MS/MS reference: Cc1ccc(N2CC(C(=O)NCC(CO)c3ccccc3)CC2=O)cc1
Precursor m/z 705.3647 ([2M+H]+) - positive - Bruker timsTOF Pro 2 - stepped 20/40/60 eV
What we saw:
High [30-100%] at m/z 120.0817, 353.1857.
Mid [5-30%] at m/z 117.0707, 216.1024.
